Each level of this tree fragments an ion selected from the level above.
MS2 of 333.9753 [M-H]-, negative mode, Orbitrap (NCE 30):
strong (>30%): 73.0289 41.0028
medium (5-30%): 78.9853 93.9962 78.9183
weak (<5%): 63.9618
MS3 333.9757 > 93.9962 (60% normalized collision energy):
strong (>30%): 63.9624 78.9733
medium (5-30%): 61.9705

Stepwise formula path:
C11H13BrNO4S- -(C10H9BrO2)-> CH4NO2S-
What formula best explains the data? C11H14BrNO4S
Resolved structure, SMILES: COC(=O)CC(NS(C)(=O)=O)c1ccc(Br)cc1
